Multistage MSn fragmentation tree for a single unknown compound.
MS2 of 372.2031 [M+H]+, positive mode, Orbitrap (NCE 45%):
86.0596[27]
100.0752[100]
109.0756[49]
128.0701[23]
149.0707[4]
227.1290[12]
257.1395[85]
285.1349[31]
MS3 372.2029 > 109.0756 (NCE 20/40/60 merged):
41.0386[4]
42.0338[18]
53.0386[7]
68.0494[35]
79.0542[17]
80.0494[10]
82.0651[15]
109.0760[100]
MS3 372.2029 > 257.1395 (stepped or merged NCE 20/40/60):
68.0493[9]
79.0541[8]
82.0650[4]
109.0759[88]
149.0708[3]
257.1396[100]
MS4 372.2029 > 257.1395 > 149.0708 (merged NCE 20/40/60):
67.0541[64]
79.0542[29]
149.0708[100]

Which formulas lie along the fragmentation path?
C19H26N5O3+ -(C5H9NO2)-> C14H17N4O+ -(C6H8N2)-> C8H9N2O+
- Neutral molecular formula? C19H25N5O3
- Output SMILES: n1c(C)cc(C)n1-c1nc2c(c(=O)n1CC(=O)N1CCOCC1)CCCC2
